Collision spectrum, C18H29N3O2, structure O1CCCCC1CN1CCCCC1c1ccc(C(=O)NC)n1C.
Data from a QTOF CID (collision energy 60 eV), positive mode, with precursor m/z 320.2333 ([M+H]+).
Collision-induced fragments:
94.066:100[C6H8N+] 120.082:56[C8H10N+] 107.074:52[C7H9N+] 132.081:35[C9H10N+] 148.112:31[C10H14N+] 79.055:27[C6H7+] 82.066:21[C5H8N+] 91.055:20[C7H7+] 81.070:19[C6H9+] 146.099:17[C10H12N+] 134.060:16[C8H8NO+] 106.066:15[C7H8N+] 93.058:14[C6H7N+] 117.070:14[C9H9+]
